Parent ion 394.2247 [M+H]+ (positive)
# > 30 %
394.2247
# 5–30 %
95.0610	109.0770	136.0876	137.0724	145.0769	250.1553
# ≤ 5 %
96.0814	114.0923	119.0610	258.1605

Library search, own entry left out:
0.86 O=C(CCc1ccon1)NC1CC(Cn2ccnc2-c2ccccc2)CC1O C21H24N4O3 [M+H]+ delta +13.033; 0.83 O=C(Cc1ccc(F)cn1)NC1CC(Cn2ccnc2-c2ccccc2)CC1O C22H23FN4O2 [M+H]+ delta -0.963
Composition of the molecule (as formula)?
C22H27N5O2
Write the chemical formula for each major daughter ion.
250.1553 C13H20N3O2+, 145.0769 C9H9N2+, 137.0724 C7H9N2O+, 136.0876 C7H10N3+, 109.0770 C6H9N2+
Degree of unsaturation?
12
Can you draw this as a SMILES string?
Cc1cc(CCC(=O)NC2CC(Cn3ccnc3-c3ccccc3)CC2O)[nH]n1
Instrument:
Bruker timsTOF Pro 2
Which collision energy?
stepped 20/40/60 eV
CCS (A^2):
185.3
